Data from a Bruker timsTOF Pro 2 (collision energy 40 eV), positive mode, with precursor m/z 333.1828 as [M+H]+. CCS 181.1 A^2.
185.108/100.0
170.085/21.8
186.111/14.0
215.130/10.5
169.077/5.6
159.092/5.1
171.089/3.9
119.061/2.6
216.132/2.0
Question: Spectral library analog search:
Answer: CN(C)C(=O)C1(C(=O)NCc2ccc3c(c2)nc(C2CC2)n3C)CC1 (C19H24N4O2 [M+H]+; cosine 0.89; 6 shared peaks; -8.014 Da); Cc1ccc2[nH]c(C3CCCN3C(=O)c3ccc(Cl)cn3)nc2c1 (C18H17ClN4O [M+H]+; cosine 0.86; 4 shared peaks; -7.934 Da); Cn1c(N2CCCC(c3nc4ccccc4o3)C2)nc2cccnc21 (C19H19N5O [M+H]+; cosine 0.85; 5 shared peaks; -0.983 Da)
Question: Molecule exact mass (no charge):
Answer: 332.1749
Question: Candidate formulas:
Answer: C16H21FN6O (-1.7 ppm), C19H20N6 (+1.7 ppm), C17H30Cl2N2 (-9.3 ppm); 36 CHNOPSFCl formulas within 10 ppm
Question: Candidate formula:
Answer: C19H20N6
Question: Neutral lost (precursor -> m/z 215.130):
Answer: C7H6N2
Question: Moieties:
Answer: nitrile, benzene ring, piperidine, imidazole
Question: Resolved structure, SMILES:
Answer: Cc1nnc(N2CCCC(c3nc4ccccc4[nH]3)C2)c(C#N)c1C
